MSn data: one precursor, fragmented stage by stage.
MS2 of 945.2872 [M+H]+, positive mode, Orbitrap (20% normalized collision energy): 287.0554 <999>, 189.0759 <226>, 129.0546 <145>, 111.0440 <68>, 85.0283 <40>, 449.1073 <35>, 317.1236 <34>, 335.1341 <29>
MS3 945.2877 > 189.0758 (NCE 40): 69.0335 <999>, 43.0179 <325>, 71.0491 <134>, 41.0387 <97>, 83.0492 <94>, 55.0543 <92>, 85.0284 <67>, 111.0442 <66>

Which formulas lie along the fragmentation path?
C41H53O25+ -(C33H40O20)-> C8H13O5+
Q: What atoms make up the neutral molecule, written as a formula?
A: C41H52O25
Q: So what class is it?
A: Flavonoids / Flavonoid glycosides
Q: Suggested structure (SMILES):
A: CC(=O)OC1C(C)OC(OC2C(Oc3c(-c4ccc(O)cc4)oc4cc(OC5OC(CO)C(O)C(O)C5O)cc(O)c4c3=O)OC(COC3OC(C)C(O)C(O)C3O)C(O)C2O)C(O)C1O
